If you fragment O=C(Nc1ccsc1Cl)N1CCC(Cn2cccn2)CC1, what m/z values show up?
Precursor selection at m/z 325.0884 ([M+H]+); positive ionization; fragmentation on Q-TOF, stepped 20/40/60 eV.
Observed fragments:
m/z 69.0453 <3%> "C3H5N2+"; 79.0548 <8%> "C6H7+"; 81.0454 <6%> "C4H5N2+"; 81.0705 <9%> "C6H9+"; 98.0970 <8%> "C6H12N+"; 124.0762 <4%> "C7H10NO+"; 149.1079 <2%> "C9H13N2+"; 192.1137 <100%> "C10H14N3O+".
Ion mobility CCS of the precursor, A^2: 168.8
